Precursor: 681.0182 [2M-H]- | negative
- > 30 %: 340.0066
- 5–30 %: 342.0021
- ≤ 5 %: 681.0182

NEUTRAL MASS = 341.0125
FORMULA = C14H12ClNO5S
RDBE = 9
INSTRUMENT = Bruker timsTOF Pro 2
COLLISION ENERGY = 20 eV
CCS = 228.5
